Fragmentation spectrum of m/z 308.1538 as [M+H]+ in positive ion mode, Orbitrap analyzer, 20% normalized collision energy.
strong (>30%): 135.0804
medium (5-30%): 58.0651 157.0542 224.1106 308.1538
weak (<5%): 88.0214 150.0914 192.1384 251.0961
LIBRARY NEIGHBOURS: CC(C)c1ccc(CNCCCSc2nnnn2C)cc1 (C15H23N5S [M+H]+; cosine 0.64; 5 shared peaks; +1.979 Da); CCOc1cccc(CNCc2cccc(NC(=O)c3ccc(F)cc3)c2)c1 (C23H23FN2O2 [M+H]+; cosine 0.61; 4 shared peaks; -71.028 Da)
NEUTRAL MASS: 307.1467
CANDIDATE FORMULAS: C14H21N5OS (-0.5 ppm), C14H27ClNO2P (-0.9 ppm), C12H23FN3O3P (+1.4 ppm), C11H19F2N5O3 (+3.0 ppm), C9H21F4N5S (+3.7 ppm); 11 CHNOPSFCl formulas within 5 ppm
FORMULA: C14H21N5OS
FRAGMENTS: 224.1106 C12H18NOS+, 157.0542 C5H9N4S+, 135.0804 C9H11O+
RDBE: 7
GROUPS: secondary amine; thioether; benzene ring
SMILES: CCOc1cccc(CNCCCSc2nnnn2C)c1
